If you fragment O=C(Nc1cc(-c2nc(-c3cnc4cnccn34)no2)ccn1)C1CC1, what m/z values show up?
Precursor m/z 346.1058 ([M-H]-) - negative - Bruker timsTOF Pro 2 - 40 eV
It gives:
- abundant (>30%): 304.0593 [C14H6N7O2-], 278.0793 [C13H8N7O-], 251.0684, 250.0622
- less abundant (5-30%): 277.0727, 276.0619 [C13H6N7O-], 236.0564, 208.0623, 199.0492, 158.0469 [C7H4N5-], 134.0351, 109.0402
Ion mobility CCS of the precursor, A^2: 187.7
